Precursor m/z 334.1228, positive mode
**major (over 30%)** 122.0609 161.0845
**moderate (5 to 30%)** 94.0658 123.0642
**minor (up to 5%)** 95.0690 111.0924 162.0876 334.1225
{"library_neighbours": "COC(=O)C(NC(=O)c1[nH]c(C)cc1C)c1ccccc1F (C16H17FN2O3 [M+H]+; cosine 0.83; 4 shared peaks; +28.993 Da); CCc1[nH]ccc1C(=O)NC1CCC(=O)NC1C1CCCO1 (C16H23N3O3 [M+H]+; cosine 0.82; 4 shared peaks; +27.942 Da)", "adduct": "[M+H]+", "neutral_mass": "333.1147", "candidate_formulas": "C16H19N3O3S (+2.4 ppm), C17H12FN7 (+5.1 ppm), C8H24ClN7OS2 (-5.1 ppm), C14H18F3N3OS (+9.8 ppm); 68 CHNOPSFCl formulas within 10 ppm", "formula": "C16H19N3O3S", "rdbe": "9", "smiles": "C#CCOc1ccc(N(C)S(=O)(=O)c2cn(C(C)C)cn2)cc1", "instrument": "Bruker timsTOF Pro 2", "collision_energy": "stepped 20/40/60 eV", "ccs": "179.8"}
